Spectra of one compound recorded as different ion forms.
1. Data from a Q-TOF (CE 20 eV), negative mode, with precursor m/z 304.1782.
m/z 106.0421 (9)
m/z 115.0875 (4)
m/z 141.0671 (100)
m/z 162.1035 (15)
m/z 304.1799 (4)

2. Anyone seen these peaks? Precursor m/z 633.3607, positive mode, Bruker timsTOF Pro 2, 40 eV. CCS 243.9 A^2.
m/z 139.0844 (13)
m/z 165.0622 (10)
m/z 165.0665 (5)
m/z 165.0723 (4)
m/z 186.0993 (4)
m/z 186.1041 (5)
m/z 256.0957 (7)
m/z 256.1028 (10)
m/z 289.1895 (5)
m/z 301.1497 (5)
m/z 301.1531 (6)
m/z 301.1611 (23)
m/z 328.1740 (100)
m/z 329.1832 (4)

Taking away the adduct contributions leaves 305.1855 from 304.1782 as [M-H]-; 305.1857 from 633.3607 as [2M+Na]+.
formula: C15H23N5O2
fragments: from the [M-H]- precursor, 162.1035 C9H12N3-, 141.0671 C6H9N2O2-, 115.0875 C5H11N2O-, 106.0421 C5H4N3-
smiles: CCNC(=O)C(C)NC(=O)Nc1cc(C#N)cn1C(C)(C)C
